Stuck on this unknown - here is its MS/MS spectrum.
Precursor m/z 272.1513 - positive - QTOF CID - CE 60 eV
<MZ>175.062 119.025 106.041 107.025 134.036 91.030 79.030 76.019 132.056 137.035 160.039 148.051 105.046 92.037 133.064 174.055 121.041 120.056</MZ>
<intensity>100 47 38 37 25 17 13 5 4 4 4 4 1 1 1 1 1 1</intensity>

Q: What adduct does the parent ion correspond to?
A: [M+H]+
Q: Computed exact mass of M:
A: 271.1433
Q: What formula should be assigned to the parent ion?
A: C14H18N5O+
Q: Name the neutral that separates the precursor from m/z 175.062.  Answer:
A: C6H11N
Q: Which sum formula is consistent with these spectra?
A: C14H17N5O
Q: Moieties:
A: urea, pyridine
Q: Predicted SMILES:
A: Cc1nc2ccc(NC(=O)N3CCC34CCC4)cn2n1
